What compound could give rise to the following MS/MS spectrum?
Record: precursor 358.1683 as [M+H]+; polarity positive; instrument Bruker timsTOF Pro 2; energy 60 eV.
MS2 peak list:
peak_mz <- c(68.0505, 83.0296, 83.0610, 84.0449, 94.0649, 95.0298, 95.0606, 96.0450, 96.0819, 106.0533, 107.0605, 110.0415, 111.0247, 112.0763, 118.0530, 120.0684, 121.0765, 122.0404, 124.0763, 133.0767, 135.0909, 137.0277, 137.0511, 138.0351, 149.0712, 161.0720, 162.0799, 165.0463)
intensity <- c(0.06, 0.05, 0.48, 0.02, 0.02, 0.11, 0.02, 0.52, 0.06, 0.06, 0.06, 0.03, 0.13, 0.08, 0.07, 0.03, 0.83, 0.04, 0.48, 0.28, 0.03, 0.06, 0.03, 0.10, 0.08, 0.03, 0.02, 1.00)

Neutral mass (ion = [M+H]+): 358.1683 - 1.0073 = 357.1610 Da.
52 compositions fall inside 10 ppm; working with C18H20FN5O2 (+2.6 ppm; RDBE 11).
Explained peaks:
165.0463 C8H6FN2O+, loss of C10H15N3O
149.0712 C8H9N2O+, loss of C10H12FN3O
138.0351 C7H5FNO+, loss of C11H16N4O
121.0765 C7H9N2+, loss of C11H12FN3O2
112.0763 C6H10NO+, loss of C12H11FN4O
107.0605 C6H7N2+, loss of C12H14FN3O2
96.0819 C6H10N+, loss of C12H11FN4O2
83.0610 C4H7N2+, loss of C14H14FN3O2
68.0505 C4H6N+, loss of C14H15FN4O2
Here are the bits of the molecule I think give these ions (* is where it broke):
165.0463 *CNc1nc2cc(F)ccc2o1
138.0351 *c1nc2cc(F)ccc2o1
112.0763 *C1CC(=O)N(CC)C1*
83.0610 *c1nccn1C
Assigned: (4S,5R)-1-ethyl-4-{[(5-fluoro-1,3-benzoxazol-2-yl)amino]methyl}-5-(1-methyl-1H-imidazol-2-yl)pyrrolidin-2-one / C18H20FN5O2 / CCN1C(=O)CC(CNc2nc3cc(F)ccc3o2)C1c1nccn1C
